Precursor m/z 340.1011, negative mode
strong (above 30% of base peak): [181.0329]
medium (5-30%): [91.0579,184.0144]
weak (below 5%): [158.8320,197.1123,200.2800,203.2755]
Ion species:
[M-H]-
Assigned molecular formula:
C19H19NO3S
Putative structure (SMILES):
O=C(NC1(c2ccccc2)CC1)C1CCS(=O)(=O)c2ccccc21
MS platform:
Bruker timsTOF Pro 2
CE:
40 eV
CCS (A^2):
191.4
